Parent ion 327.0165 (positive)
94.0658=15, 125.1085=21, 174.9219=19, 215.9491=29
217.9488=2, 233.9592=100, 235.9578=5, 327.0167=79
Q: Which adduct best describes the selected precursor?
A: [M+H]+
Q: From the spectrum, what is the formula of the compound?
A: C13H15BrN2OS
Q: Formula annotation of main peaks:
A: 233.9592 C7H9BrNOS+; 215.9491 C7H7BrNS+; 174.9219 C5H4BrS+; 125.1085 C7H13N2+; 94.0658 C6H8N+
Q: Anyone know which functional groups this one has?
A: amide, nitrile, thiophene, aryl bromide
Q: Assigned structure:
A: CN(C(=O)Cc1cscc1Br)C1CCCC1C#N
Q: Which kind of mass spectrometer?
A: Bruker timsTOF Pro 2
Q: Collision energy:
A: 20 eV
Q: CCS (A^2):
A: 163.0
